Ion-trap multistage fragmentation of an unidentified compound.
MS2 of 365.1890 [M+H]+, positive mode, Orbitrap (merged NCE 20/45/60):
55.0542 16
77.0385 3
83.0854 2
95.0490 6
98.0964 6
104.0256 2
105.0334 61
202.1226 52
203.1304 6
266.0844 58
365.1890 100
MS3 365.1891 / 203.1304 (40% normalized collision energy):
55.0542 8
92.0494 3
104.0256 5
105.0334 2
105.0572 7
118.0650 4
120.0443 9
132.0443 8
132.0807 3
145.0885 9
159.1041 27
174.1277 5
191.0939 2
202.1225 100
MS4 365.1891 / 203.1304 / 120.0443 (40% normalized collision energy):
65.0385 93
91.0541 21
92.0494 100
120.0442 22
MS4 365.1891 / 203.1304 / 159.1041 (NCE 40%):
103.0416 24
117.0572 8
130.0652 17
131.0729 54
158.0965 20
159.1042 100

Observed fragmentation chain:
C19H29N2O3S+, minus C6H12NO2S gives C13H17NO+, minus C6H11 gives C7H6NO+
C19H29N2O3S+, minus C6H12NO2S gives C13H17NO+, minus C2H4O gives C11H13N+
Top-ranked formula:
C19H28N2O3S
Which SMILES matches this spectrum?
C1CCCC(C)N1S(=O)(=O)c1ccc(C(=O)N2CCCCC2C)cc1
